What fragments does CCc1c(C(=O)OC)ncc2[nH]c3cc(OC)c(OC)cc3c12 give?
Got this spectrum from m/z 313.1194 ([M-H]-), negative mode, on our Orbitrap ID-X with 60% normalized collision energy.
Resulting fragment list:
strong (>30%): 255.077 [C14H11N2O3-]
medium (5-30%): 283.071 [C15H11N2O4-] 196.063
weak (<5%): 297.087 [C16H13N2O4-]
